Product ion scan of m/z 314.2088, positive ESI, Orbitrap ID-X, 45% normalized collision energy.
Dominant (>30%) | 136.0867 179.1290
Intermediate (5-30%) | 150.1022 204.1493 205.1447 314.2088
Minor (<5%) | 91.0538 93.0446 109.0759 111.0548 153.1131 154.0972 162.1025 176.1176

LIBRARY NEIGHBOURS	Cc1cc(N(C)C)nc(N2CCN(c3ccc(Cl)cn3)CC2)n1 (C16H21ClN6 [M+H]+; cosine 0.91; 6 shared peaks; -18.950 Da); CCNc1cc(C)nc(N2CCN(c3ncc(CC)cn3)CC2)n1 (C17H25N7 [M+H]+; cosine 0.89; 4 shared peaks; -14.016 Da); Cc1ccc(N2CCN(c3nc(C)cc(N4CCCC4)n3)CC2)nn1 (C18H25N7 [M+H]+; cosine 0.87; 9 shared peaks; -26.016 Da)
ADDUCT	[M+H]+
NEUTRAL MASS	313.2015
FORMULA	C16H23N7
FRAGMENTS	205.1447 C11H17N4+, 179.1290 C9H15N4+, 162.1025 C9H12N3+, 150.1022 C8H12N3+, 136.0867 C7H10N3+
SMILES	c1(N(C)C)cc(C)nc(N2CCN(c3nccnc3C)CC2)n1
